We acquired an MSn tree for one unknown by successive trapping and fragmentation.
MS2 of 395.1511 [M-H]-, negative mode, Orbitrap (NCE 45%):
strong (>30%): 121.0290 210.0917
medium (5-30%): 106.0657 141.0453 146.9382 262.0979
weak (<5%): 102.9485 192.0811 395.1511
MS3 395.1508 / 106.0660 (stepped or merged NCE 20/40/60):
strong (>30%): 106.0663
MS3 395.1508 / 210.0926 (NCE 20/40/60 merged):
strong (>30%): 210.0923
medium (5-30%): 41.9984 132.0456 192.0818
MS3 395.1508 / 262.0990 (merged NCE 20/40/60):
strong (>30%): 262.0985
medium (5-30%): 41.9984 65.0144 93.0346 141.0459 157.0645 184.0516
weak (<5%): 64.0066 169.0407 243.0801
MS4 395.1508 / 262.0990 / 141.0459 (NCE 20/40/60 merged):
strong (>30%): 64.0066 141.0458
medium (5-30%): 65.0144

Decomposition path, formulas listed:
C24H19N4O2-, minus C17H11N3O2 gives C7H8N-
C24H19N4O2-, minus C8H7NO gives C16H12N3O-, minus C7H7NO gives C9H5N2-
What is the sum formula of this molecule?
C24H20N4O2
What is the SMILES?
Cc1ccccc1NC(=O)c1cnn(-c2ccccc2)c1NC(=O)c1ccccc1
